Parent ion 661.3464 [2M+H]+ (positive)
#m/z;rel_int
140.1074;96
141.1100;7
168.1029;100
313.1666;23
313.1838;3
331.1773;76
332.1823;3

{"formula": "C17H22N4O3", "fragments": "331.1773 C17H23N4O3+, 313.1666 C17H21N4O2+, 168.1029 C9H14NO2+, 140.1074 C8H14NO+", "smiles": "Cc1ccc(-c2cc(NC(=O)C(C(C)C)N3CCCC3=O)[nH]n2)o1", "instrument": "Bruker timsTOF Pro 2", "collision_energy": "40 eV", "ccs": "267.7"}
